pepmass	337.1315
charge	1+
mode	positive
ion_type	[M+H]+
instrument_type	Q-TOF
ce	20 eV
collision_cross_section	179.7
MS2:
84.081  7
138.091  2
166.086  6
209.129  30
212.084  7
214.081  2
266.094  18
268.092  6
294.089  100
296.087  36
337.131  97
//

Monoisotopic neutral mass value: 336.1241
Which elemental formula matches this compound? C17H21ClN2O3
Propose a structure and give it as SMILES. CN1CC(C(=O)N2CCC(Oc3ccccc3Cl)CC2)CC1=O
